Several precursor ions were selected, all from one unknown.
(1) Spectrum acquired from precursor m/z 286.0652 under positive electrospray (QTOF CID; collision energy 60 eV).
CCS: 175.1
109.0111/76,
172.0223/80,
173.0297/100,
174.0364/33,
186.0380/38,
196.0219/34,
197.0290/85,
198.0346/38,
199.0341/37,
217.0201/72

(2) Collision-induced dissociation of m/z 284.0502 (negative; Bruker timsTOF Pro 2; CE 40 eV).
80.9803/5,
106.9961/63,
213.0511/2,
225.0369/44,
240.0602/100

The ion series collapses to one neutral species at 285.0579 from 286.0652 as [M+H]+; 285.0575 from 284.0502 as [M-H]-.
{"formula": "C14H11N3O2S", "fragments": "from the [M+H]+ precursor, 172.0223 C10H6NS+", "smiles": "Cn1nccc1C=Cc1nc2ccc(C(=O)O)cc2s1"}
